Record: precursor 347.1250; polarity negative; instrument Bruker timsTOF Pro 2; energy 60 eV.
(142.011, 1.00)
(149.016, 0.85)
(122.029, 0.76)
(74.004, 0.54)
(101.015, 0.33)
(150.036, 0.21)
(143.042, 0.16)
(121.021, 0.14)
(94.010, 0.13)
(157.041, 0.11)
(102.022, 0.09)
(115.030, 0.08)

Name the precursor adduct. [M-H]-. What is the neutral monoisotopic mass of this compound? 348.1319. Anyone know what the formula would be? C15H22F2N2O3S. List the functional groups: amide, aniline nitrogen, sulfonamide, benzene ring, aryl fluoride. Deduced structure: C(CC)S(=O)(=O)Nc1cc(NC(=O)CCC(C)C)c(F)cc1F.
